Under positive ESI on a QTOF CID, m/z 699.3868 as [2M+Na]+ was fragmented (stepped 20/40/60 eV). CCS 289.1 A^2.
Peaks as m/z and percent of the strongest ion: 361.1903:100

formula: C21H26N2O2
